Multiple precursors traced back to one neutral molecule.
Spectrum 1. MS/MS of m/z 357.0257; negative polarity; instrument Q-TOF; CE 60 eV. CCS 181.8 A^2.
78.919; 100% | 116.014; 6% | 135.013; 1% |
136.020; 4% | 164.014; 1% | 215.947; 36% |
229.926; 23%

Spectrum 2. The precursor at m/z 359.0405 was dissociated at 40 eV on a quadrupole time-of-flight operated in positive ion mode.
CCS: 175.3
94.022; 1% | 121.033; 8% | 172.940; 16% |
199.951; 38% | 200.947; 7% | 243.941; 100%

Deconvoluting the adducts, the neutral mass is 358.0330 from 357.0257 as [M-H]-, 358.0332 from 359.0405 as [M+H]+.
Elemental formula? C14H16BrFN2O3. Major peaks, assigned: from the [M-H]- precursor, 229.926 C7H2BrFNO2-, 215.947 C7H4BrFNO-, 136.020 C7H3FNO-, 78.919 Br-. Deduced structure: CC(C)C(C)NC(=O)Cn1c(=O)oc2cc(Br)c(F)cc21.
